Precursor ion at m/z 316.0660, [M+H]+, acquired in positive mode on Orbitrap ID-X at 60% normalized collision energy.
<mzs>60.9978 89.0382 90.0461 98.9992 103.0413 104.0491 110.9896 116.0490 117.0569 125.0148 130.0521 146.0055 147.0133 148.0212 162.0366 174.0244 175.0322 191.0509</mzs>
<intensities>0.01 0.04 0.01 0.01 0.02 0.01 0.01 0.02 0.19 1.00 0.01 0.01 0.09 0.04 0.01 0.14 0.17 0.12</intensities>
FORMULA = C16H14ClN3S
SMILES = Nn1cc(-c2ccccc2)nc1SCc1ccccc1Cl
